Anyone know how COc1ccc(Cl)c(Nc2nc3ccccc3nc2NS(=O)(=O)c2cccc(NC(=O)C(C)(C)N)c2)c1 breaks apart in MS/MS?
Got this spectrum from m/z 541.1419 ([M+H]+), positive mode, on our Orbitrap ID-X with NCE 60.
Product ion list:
| m/z | rel. int. |
|---|---|
| 265.1087 | 935 |
| 264.1010 | 295 |
| 250.0853 | 69 |
| 249.0775 | 139 |
| 221.0828 | 31 |
| 58.0652 | 999 |
